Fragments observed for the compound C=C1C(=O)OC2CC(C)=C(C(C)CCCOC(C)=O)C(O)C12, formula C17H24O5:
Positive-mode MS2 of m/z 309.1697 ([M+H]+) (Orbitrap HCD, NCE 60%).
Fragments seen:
strong (>30%): 128.062 129.070 105.070 143.085 91.054 142.078 117.070 121.065 119.085
medium (5-30%): 131.085 69.070 93.070 157.101 79.054 55.054 115.054 147.080 155.085 141.070 133.101
